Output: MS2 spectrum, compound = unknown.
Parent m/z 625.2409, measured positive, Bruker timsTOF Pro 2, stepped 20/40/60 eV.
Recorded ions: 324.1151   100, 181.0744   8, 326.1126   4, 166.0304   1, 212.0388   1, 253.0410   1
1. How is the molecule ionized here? [2M+Na]+
2. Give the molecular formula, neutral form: C16H19N3OS
3. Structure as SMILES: Cc1cccc(-n2ccnc2SCC(=O)N2CCCC2)c1
4. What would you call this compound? 2-{[1-(3-methylphenyl)-1H-imidazol-2-yl]sulfanyl}-1-(pyrrolidin-1-yl)ethan-1-one
